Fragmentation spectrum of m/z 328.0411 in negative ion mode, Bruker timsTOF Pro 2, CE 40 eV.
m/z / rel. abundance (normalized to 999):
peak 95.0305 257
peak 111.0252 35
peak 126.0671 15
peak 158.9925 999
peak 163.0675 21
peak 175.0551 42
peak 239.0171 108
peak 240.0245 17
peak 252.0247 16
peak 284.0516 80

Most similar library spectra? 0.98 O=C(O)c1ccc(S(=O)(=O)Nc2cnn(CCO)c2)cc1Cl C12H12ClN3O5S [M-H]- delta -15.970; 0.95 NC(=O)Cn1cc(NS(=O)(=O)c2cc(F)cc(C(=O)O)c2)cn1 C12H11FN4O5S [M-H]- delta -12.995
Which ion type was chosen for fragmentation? [M-H]-
Which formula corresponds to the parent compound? C12H12FN3O5S
Can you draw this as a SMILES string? O=C(O)c1ccc(S(=O)(=O)Nc2cnn(CCO)c2)cc1F
